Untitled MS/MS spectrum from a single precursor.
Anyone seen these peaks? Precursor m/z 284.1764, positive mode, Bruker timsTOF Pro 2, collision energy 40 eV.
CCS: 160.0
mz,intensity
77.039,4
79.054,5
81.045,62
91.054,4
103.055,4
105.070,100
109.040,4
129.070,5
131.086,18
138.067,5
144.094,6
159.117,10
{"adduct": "[M+H]+", "formula": "C17H21N3O", "groups": "amide; benzene ring; pyrrolidine; pyrazole", "smiles": "Cc1ccc(CC2CCCN2C(=O)Cn2cccn2)cc1", "name": "1-{2-[(4-methylphenyl)methyl]pyrrolidin-1-yl}-2-(1H-pyrazol-1-yl)ethan-1-one"}
